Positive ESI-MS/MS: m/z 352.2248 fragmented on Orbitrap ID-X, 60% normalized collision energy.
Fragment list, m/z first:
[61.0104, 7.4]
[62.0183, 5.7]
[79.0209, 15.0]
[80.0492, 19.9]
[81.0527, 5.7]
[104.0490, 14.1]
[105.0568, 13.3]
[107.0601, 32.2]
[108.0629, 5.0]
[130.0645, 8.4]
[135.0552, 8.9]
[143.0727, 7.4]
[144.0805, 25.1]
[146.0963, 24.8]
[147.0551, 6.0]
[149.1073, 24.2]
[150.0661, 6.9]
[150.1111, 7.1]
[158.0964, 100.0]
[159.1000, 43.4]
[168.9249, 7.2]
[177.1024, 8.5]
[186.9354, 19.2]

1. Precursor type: [M]+
2. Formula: C21H28N4O
3. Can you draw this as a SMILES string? C(NC(=O)c1cnn(CCC)c1C1CC1)C1CCN(c2ccccc2)C1
